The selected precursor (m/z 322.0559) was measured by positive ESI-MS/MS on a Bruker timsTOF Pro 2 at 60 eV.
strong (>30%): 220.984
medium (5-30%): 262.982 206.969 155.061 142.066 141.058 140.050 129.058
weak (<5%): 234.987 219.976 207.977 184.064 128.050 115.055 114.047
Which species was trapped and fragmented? [M+H]+
Enter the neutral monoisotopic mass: 321.0477
What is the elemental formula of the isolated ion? C14H17BrN3O+
Major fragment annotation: 262.982 C11H8BrN2O+; 220.984 C10H8BrN+; 206.969 C9H6BrN+; 155.061 C10H7N2+; 142.066 C10H8N+; 141.058 C10H7N+; 140.050 C10H6N+; 129.058 C9H7N+
The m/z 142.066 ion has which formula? C10H8N+
Neutral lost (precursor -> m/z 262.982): C3H9N
Determine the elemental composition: C14H16BrN3O
rdbe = 8
Which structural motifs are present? urea, benzene ring, pyridine, aryl bromide
Proposed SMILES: CCN(C)C(=O)NCc1cc2cccnc2cc1Br
